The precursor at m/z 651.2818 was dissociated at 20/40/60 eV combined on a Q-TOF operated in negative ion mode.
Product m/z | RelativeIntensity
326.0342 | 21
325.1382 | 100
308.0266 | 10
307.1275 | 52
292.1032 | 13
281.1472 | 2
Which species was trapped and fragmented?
[2M-H]-
Which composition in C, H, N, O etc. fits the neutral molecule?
C16H20F2N2O3
Proposed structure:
c1(F)ccc(N2CCC(NC(=O)CC(C)(C)C(=O)O)C2)c(F)c1
